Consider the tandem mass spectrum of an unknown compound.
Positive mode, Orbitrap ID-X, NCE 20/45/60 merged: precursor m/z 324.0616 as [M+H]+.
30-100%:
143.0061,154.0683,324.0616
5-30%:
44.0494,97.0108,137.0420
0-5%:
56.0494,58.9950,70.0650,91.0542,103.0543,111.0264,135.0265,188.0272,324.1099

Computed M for [M+H]+: 324.0616 - 1.0073 = 323.0543
There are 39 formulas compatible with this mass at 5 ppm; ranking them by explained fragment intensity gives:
C6H13ClF3N7OS +0.1 ppm, 100%
C15H15FNO2PS -0.6 ppm, 100%
C16H15ClFNOS -1.1 ppm, 100%
While C16H15ClFNOS and C6H13ClF3N7OS explain an equal share of the peaks, the assignment goes to C16H15ClFNOS (-1.1 ppm, RDBE 9).
Assign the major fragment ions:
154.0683 C8H12NS+, loss of C8H4ClFO
143.0061 C7H5ClF+, loss of C9H11NOS
137.0420 C8H9S+, loss of C8H7ClFNO
97.0108 C5H5S+, loss of C11H11ClFNO
44.0494 C2H6N+, loss of C14H10ClFOS
Fragment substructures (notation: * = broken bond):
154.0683 *N1CCC(c2ccsc2)C1
143.0061 *Cc1c(F)cccc1Cl
137.0420 *CCC(C*)c1ccsc1
97.0108 *C(*)c1ccsc1
Result: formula C16H15ClFNOS, SMILES c1sccc1C1CCN(C(=O)Cc2c(F)cccc2Cl)C1
